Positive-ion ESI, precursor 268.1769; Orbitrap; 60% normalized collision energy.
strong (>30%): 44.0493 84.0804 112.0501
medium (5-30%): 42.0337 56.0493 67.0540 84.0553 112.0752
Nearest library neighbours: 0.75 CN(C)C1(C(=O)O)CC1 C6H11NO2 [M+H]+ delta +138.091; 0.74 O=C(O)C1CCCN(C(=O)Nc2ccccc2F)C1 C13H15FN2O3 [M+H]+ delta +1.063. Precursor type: [M+H]+. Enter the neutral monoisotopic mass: 267.1695. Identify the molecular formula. C12H21N5O2. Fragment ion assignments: 112.0501 C4H6N3O+, 84.0804 C5H10N+, 67.0540 C5H7+, 56.0493 C3H6N+, 44.0493 C2H6N+. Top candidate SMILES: CCNC(=O)N1CCCC(c2nc(N(C)C)no2)C1.
